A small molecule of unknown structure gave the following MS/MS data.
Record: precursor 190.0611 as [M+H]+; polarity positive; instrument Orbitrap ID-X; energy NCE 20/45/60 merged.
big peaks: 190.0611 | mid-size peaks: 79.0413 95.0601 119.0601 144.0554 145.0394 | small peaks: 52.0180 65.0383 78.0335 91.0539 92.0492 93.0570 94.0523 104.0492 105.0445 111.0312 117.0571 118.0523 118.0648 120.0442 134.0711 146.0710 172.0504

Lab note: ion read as [M+H]+, so M = 190.0611 - 1.0073 = 189.0538 Da.
Formula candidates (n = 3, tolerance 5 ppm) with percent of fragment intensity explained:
C9H7N3O2 0.0 ppm, 100%
C6H11ClF3N +3.2 ppm, 0%
C4H10F3N3S -4.9 ppm, 3%
C9H7N3O2 accounts for m/z 79.0413 as C5H5N+, something the runner-up C4H10F3N3S cannot do.
The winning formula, C9H7N3O2, shows a 0.0 ppm deviation and RDBE 8.
Taking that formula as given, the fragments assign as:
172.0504 C9H6N3O+, loss of water (H2O)
146.0710 C8H8N3+, loss of carbon dioxide (CO2)
144.0554 C8H6N3+, loss of formic acid (or H2O + CO) (CH2O2)
79.0413 C5H5N+, loss of C4H3N2O2
78.0335 C5H4N+, loss of C4H4N2O2
Rough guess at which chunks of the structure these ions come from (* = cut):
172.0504 *C(=O)c1cnn(-c2ccncc2)c1
146.0710 *c1cnn(-c2ccncc2)c1
144.0554 *c1cnn(-c2ccncc2)c1
79.0413 *c1ccncc1
It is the C9H7N3O2 compound drawn as O=C(O)c1cnn(-c2ccncc2)c1.
